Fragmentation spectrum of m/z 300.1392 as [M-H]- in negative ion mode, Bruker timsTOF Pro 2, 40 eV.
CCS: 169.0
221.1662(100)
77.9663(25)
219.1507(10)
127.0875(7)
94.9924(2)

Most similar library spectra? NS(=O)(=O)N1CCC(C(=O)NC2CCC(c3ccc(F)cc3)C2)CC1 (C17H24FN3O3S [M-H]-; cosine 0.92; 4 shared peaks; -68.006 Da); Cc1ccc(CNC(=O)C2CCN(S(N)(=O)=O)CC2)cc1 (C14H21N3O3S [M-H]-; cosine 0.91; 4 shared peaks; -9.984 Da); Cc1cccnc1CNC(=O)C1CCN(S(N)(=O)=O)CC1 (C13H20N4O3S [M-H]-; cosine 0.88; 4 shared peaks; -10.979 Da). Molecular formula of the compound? C13H23N3O3S. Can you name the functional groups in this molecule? amide, sulfonamide, piperidine. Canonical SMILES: O=S(N)(=O)N1CCC(C(=O)NC(C2CC2)C2CC2)CC1.
